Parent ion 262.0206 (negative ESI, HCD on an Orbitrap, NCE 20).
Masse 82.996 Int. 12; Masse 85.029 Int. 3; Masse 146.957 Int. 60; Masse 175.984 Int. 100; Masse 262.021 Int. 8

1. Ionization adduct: [M-H]-
2. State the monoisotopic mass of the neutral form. 263.0286
3. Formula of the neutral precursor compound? C9H13NO4S2
4. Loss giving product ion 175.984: C4H6O2
5. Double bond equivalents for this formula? 4
6. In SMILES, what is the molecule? CN(C(C)(C)C(=O)O)S(=O)(=O)c1cccs1
